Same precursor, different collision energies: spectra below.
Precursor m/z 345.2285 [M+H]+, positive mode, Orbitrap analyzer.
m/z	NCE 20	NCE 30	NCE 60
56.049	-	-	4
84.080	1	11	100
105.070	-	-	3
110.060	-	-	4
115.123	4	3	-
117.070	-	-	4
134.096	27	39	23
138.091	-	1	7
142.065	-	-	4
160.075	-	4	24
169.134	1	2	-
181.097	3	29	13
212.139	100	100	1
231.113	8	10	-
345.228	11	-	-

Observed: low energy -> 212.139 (C10H18N3O2+) base peak; high energy -> 84.080 (C5H10N+) base peak.
{"formula": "C19H28N4O2", "smiles": "C1CCC(NC)CN1C(=O)CCNC(=O)N1CCc2ccccc2C1"}
